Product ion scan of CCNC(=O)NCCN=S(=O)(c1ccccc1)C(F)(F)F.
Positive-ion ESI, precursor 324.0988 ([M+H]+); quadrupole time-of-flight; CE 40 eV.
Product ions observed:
78.0474 | 2; 91.0549 | 3; 97.0111 | 4; 115.0870 | 100; 119.0732 | 4; 125.0060 | 15; 126.0134 | 11; 137.0299 | 3; 139.0094 | 5; 178.0064 | 2; 210.0201 | 3; 236.0356 | 6
CCS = 164.6
